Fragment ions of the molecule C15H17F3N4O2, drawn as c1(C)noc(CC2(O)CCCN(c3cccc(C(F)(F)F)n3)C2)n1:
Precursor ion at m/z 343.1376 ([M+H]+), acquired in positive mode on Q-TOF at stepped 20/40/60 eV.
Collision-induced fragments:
146.022; 18 [C6H3F3N+] | 155.043; 13 | 175.048; 30 [C7H6F3N2+] | 201.066; 10 | 215.079; 11 [C10H10F3N2+] | 239.080; 9 [C12H10F3N2+] | 241.095; 100 [C12H12F3N2+] | 245.090; 8 [C11H12F3N2O+] | 256.106; 36 | 267.075; 7 | 325.128; 87 [C15H16F3N4O+] | 343.138; 34 [C15H18F3N4O2+]
